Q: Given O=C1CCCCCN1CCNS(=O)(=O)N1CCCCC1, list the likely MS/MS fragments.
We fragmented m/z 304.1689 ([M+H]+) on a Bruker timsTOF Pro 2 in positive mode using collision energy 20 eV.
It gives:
86.0974 269 C5H12N+
139.1236 510 C8H15N2+
140.1078 999 C8H14NO+
219.0806 107 C8H15N2O3S+
286.1590 50 C13H24N3O2S+
304.1697 509 C13H26N3O3S+
